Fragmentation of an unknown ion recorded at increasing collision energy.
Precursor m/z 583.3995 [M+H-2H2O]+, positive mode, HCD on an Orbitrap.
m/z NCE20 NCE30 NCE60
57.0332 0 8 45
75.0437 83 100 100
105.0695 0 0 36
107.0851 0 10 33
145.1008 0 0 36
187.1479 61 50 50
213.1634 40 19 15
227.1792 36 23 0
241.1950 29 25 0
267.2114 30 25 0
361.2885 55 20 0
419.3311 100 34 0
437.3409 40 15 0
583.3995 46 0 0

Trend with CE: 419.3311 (C30H43O+) dominant early, 75.0437 (C3H7O2+) dominant late.
- Molecular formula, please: C36H58O8
- Compound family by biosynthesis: Terpenoids; Triterpenoids
- Best-matching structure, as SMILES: CC1OC(OC2CCC3(C)C(CCC4(C)C3C=CC35OCC6(CCC(C)(C)CC63)C(O)CC45C)C2(C)CO)C(O)C(O)C1O
